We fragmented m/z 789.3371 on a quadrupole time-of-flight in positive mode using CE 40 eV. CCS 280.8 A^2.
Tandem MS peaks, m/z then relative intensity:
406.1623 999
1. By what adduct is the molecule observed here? [2M+Na]+
2. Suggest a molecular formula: C22H25NO5
3. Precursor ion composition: C44H50N2NaO10+
4. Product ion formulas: 406.1623 C22H25NNaO5+
